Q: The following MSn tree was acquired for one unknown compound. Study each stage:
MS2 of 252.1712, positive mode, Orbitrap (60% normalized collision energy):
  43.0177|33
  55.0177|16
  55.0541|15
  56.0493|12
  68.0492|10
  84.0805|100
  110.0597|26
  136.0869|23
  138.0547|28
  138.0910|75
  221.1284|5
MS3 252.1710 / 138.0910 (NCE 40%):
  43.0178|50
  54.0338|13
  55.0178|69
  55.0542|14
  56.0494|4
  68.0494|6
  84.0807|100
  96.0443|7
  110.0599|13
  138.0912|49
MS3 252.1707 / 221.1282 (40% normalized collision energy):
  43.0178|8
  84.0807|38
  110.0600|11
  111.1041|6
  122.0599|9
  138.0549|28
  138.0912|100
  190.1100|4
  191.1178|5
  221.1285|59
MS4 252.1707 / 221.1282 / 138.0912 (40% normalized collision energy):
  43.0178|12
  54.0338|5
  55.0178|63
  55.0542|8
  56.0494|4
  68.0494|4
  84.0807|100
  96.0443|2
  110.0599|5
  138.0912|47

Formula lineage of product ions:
C13H22N3O2+, minus C5H10N2O gives C8H12NO+
C13H22N3O2+, minus CH5N gives C12H17N2O2+, minus C4H5NO gives C8H12NO+
- Name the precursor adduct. [M+H]+
- Write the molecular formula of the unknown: C13H21N3O2
- Compound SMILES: C1CCN(C(=O)CCc2cc(C)on2)C1CNC
